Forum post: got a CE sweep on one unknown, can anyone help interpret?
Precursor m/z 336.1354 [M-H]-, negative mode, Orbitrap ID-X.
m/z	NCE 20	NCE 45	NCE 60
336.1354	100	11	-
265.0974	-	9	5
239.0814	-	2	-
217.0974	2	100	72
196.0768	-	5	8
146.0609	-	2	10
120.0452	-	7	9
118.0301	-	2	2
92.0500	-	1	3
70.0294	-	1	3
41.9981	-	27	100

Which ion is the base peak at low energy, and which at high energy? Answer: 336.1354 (C19H18N3O3-) and 41.9981 (CNO-), respectively.
1. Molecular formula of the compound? C19H19N3O3
2. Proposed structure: O=C1CCN(C(=O)c2ccc(C(=O)Nc3ccccc3)cc2)CCN1
